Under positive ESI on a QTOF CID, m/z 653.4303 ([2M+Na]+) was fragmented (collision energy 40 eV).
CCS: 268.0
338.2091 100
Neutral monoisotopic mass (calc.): 315.2198
Formula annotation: C20H29NO2
Assign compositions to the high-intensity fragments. 338.2091 C20H29NNaO2+
